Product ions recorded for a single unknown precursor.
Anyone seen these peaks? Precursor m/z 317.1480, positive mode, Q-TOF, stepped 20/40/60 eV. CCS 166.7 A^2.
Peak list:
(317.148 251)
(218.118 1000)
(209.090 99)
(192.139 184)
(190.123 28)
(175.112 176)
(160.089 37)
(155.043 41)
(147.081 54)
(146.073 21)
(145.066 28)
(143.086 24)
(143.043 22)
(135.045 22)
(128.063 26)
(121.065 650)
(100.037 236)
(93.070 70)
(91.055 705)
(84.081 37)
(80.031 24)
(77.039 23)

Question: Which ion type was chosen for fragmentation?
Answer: [M+H]+
Question: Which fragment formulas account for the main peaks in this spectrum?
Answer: 218.118 C13H16NO2+, 192.139 C12H18NO+, 121.065 C8H9O+, 100.037 C2H5F3N+, 91.055 C7H7+
Question: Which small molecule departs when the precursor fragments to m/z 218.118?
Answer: C2H4F3N
Question: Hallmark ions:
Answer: 91.055 = benzyl/tropylium
Question: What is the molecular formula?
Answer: C15H19F3N2O2
Question: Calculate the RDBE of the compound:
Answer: 6
Question: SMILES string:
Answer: COc1ccccc1CC1CCCN1C(=O)NCC(F)(F)F
Question: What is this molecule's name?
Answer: 2-[(2-methoxyphenyl)methyl]-N-(2,2,2-trifluoroethyl)pyrrolidine-1-carboxamide
